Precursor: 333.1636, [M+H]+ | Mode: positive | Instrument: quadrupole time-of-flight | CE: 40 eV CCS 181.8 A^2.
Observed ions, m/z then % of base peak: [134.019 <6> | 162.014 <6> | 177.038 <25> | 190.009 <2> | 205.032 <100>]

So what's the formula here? C18H24N2O2S. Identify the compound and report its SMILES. CNCC1CCN(C(=O)c2sc3ccc(OC)cc3c2C)CC1.
